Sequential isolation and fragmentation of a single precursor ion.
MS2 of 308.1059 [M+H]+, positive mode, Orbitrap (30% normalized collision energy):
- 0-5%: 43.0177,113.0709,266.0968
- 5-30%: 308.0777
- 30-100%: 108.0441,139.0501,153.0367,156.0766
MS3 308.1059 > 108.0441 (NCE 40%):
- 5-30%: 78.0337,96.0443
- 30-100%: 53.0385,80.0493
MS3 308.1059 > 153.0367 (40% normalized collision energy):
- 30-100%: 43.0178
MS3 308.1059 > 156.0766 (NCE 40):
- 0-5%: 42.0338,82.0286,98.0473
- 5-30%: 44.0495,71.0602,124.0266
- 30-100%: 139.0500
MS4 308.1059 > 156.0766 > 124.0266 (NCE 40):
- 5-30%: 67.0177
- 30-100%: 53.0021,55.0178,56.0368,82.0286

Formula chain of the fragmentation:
C14H18N3O3S+ -(C6H9N3O2)-> C8H9OS+
C14H18N3O3S+ -(C8H8OS)-> C6H10N3O2+ -(CH6N)-> C5H4N2O2+
{"formula": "C14H17N3O3S", "smiles": "O=C(C)c1ccc(CCNC(=O)c2cn(C)nc2OC)s1"}
